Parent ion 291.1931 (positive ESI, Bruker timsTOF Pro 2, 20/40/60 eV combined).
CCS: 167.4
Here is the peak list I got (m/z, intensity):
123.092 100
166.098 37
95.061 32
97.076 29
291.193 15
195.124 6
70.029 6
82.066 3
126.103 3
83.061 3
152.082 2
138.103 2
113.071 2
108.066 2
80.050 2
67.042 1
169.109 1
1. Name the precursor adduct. [M+H]+
2. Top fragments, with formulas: 195.124 C9H15N4O+, 166.098 C8H12N3O+, 126.103 C6H12N3+, 123.092 C7H11N2+, 97.076 C5H9N2+, 95.061 C5H7N2+, 83.061 C4H7N2+, 70.029 C3H4NO+
3. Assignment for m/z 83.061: C4H7N2+
4. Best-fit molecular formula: C14H22N6O
5. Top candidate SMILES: Cn1cc(CN(C)C(=O)NC(C)c2cn(C)nc2C)cn1
